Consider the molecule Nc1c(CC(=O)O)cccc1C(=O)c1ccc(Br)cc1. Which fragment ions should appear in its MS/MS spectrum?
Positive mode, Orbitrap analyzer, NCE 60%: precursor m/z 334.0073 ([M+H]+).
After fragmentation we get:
Tall (30-100%) at m/z 104.0490 [C7H6N+], 132.0439 [C8H6NO+], 150.0544 [C8H8NO2+], 180.0803 [C13H10N+], 208.0752 [C14H10NO+], 209.0830 [C14H11NO+].
Medium (5-30%) at m/z 95.0487, 172.9590, 181.0881 [C13H11N+], 182.9435 [C7H4BrO+], 288.0013 [C14H11BrNO+].
Short (0-5%) at m/z 77.0382 [C6H5+], 94.0407, 160.0387 [C9H6NO2+], 286.9931 [C14H10BrNO+].
